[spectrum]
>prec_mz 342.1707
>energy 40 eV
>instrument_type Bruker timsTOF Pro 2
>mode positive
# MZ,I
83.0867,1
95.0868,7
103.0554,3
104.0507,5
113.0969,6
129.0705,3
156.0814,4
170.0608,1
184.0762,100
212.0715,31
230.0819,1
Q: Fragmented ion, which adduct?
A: [M+H]+
Q: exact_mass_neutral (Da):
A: 341.1627
Q: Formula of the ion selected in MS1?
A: C20H24NO4+
Q: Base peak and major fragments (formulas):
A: 212.0715 C13H10NO2+, 184.0762 C12H10NO+, 156.0814 C11H10N+, 113.0969 C7H13O+, 95.0868 C7H11+
Q: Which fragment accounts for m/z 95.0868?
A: C7H11+
Q: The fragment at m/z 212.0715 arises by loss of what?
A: C7H14O2
Q: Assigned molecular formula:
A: C20H23NO4
Q: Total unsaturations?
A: 10
Q: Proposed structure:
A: CC(OC(=O)c1nc(-c2ccccc2)oc1C1CC1)C1CCOCC1
